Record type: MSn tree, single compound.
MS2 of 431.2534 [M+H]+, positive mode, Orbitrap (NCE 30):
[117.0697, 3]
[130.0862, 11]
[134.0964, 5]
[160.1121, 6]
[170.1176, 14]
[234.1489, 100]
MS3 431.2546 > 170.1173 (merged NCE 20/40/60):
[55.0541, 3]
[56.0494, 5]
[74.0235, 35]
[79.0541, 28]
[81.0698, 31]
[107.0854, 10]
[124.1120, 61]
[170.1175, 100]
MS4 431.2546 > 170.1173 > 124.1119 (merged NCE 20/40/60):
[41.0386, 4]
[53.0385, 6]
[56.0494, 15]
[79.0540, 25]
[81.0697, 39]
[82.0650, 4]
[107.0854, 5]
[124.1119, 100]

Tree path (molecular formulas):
C24H35N2O5+ -(C15H19NO3)-> C9H16NO2+ -(CH2O2)-> C8H14N+
Question: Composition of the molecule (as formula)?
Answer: C24H34N2O5
Question: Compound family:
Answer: Carboxylic acids and derivatives / Amino acids, peptides, and analogues
Question: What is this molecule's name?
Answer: trandolapril
Question: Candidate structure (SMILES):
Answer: CCOC(=O)C(CCc1ccccc1)NC(C)C(=O)N1C(C(=O)O)CC2CCCCC21
